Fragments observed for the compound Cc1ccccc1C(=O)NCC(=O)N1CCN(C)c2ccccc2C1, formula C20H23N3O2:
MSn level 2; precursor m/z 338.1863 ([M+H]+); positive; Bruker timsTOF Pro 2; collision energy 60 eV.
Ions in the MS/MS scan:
- 91.0548|999 <C7H7+>
- 119.0495|420 <C8H7O+>
- 134.0969|185 <C9H12N+>
- 131.0733|111 <C9H9N+>
- 146.0967|79 <C10H12N+>
- 120.0814|76 <C8H10N+>
- 121.0883|39 <C8H11N+>
- 118.0653|35 <C8H8N+>
- 130.0657|28 <C9H8N+>
